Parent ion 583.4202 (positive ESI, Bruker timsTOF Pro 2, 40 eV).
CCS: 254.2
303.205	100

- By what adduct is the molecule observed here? [2M+Na]+
- What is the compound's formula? C16H28N2O2
- formula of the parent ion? C32H56N4NaO4+
